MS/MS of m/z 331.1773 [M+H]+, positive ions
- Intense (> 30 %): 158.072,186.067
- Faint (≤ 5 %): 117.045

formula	C17H22N4O3
smiles	c1(-c2n[nH]c(C)n2)cccc(C(=O)N(CCC(=O)OC)C(C)C)c1
instrument	Bruker timsTOF Pro 2
collision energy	40 eV
ccs	180.2
